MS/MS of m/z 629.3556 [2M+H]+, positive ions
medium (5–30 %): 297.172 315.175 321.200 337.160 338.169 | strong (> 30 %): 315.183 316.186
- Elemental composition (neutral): C17H22N4O2
- Can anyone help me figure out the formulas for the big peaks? 315.183 C17H23N4O2+; 297.172 C17H21N4O+
- Structure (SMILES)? CC1(CNC(=O)c2cnn(-c3ccccc3)n2)CCCCC1O
- Library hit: N-[(2-hydroxy-1-methylcyclohexyl)methyl]-2-phenyl-2H-1,2,3-triazole-4-carboxamide
- MS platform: Bruker timsTOF Pro 2
- Energy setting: 20 eV
- Collision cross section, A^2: 253.8
